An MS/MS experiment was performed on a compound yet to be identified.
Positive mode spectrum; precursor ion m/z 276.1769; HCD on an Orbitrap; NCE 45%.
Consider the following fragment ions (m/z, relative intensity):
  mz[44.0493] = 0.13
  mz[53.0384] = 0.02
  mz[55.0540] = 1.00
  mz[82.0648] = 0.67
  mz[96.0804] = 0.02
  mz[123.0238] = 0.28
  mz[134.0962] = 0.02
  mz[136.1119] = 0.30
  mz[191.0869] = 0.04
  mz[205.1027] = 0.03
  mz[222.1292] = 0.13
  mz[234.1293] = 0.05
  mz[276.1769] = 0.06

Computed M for [M+H]+: 276.1769 - 1.0073 = 275.1696
Note: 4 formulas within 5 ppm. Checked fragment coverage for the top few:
C14H23F2NO2 -0.2 ppm, 79%
C9H21N7O3 -3.5 ppm, 79%
C17H22FNO +3.9 ppm, 100%
C17H25NS -4.2 ppm, 80%
C17H22FNO accounts for m/z 123.0238 as C7H4FO+, something the runner-up C17H25NS cannot do.
Fragment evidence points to C17H22FNO; deviation +3.9 ppm, 7 rings plus double bonds.
Subformula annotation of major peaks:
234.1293 C14H17FNO+, loss of C3H6
222.1292 C13H17FNO+, loss of C4H6
136.1119 C9H14N+, loss of C8H9FO
123.0238 C7H4FO+, loss of C10H19N
82.0648 C5H8N+, loss of C12H15FO
55.0540 C4H7+, loss of C13H16FNO
44.0493 C2H6N+, loss of C15H17FO
Which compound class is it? Organooxygen compounds / Carbonyl compounds
Match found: C17H22FNO / O=C(CC1CCN(CC2CC2)CC1)c1ccc(F)cc1
